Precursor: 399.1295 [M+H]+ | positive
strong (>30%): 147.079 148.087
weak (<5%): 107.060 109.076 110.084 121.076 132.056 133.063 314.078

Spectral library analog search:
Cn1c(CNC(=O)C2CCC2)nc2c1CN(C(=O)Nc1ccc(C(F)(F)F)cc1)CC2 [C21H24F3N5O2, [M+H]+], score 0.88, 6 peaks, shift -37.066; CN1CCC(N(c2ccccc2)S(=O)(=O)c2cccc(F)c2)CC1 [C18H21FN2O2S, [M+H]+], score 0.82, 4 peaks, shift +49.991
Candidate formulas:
C17H20F2N4O3S (-0.5 ppm), C13H19FN10S2 (+0.7 ppm), C18H24FN2O3PS (-1.8 ppm), C14H27ClF3O5P (-3.6 ppm); 86 CHNOPSFCl formulas within 5 ppm
From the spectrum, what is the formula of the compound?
C17H20F2N4O3S
State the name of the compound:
N-{[5-(2,4-DIFLUOROBENZENESULFONYL)-3-METHYL-3H,4H,5H,6H,7H-IMIDAZO[4,5-C]PYRIDIN-2-YL]METHYL}PROPANAMIDE
Deduced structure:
C(C)C(=O)NCc1nc2c(n1C)CN(S(=O)(=O)c1ccc(F)cc1F)CC2
Instrument:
Orbitrap ID-X
Energy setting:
NCE 60%
